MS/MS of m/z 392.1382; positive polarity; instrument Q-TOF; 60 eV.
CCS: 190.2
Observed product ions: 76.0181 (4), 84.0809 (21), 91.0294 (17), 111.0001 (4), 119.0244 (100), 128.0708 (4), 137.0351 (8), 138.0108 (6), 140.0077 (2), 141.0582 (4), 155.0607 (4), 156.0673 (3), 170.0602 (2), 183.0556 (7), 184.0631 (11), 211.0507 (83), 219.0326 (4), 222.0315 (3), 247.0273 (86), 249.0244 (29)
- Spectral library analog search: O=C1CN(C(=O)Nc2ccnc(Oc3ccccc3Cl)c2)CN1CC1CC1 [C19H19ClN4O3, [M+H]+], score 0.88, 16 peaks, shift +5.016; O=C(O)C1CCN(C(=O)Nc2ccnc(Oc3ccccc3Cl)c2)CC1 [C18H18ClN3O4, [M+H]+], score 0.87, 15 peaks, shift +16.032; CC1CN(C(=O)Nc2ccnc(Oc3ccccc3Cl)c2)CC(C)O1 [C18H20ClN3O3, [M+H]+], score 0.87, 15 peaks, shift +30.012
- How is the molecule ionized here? [M+H]+
- Uncharged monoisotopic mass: 391.1299
- Elemental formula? C19H22ClN3O4
- Peak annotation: 247.0273 C12H8ClN2O2+, 211.0507 C12H7N2O2+, 119.0244 C6H3N2O+, 91.0294 C5H3N2+, 84.0809 C5H10N+
- Predicted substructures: alcohol; urea; benzene ring; pyridine; piperidine; aryl chloride
- Please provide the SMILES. O=C(Nc1ccnc(Oc2ccccc2Cl)c1)N1CCCC(OCCO)C1
